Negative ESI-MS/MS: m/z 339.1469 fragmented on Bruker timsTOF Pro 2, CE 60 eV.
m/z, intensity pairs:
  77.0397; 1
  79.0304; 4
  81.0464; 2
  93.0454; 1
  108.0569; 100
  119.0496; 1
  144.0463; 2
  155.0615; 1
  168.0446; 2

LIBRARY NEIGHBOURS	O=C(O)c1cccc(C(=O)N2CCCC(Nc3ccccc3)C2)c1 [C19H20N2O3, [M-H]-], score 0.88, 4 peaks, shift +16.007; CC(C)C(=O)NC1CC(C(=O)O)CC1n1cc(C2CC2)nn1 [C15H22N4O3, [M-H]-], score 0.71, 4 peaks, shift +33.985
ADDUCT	[M-H]-
CANDIDATE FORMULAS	C15H21FN4O4 (-1.5 ppm), C18H20N4O3 (+1.9 ppm), C15H24N4O3S (-8.0 ppm); 50 CHNOPSFCl formulas within 10 ppm
FORMULA	C18H20N4O3
PRECURSOR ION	C18H19N4O3-
FRAGMENTS	108.0569 C5H6N3-, 79.0304 C4H3N2-
SMILES	CN(c1cccnn1)C1CCN(C(=O)c2cccc(C(=O)O)c2)CC1
NAME	3-{4-[methyl(pyridazin-3-yl)amino]piperidine-1-carbonyl}benzoic acid
